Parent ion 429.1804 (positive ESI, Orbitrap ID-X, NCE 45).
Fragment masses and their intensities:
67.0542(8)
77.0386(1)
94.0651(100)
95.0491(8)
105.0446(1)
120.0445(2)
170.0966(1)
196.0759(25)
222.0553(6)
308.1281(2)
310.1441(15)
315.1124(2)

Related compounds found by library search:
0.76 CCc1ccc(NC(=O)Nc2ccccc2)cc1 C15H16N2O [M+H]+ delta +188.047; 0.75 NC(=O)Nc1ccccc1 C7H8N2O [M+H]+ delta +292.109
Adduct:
[M+H]+
Formula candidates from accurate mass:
C26H24N2O4 (-1.1 ppm), C11H22F6N8O3 (+2.8 ppm), C13H23F3N8O5 (-2.9 ppm), C13H28F4N4O5S (+3.4 ppm); 85 CHNOPSFCl formulas within 5 ppm
Identify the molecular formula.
C26H24N2O4
Elemental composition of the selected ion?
C26H25N2O4+
Interpreted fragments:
310.1441 C19H20NO3+; 196.0759 C13H10NO+; 94.0651 C6H8N+
Can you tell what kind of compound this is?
Carbonyl compounds
Predicted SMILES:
O=C(Nc1ccccc1)Nc1ccc(-c2ccc(C(=O)C3CCCC3C(=O)O)cc2)cc1
